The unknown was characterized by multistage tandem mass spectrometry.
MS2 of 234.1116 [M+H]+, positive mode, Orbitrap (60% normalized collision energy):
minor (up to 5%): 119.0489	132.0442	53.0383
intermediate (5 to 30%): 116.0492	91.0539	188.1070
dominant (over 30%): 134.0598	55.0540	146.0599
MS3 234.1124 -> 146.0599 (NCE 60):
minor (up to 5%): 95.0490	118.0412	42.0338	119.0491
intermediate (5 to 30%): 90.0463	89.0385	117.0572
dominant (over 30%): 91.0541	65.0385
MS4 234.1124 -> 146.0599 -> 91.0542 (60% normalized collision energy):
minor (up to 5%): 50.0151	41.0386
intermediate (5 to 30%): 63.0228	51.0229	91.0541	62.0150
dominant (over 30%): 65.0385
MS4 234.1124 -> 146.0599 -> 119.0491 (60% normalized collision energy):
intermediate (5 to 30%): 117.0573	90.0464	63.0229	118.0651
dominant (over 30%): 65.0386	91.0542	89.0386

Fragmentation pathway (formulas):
C13H16NO3+ -(C4H8O2)-> C9H8NO+ -(C2HNO)-> C7H7+
C13H16NO3+ -(C4H8O2)-> C9H8NO+ -(CHN)-> C8H7O+
Give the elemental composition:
C13H15NO3
Which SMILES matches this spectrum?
CC(C)C(C(=O)O)N1Cc2ccccc2C1=O
Title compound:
(2R)-3-methyl-2-(1-oxo-2,3-dihydro-1H-isoindol-2-yl)butanoic acid
Taxa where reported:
Hericium erinaceus
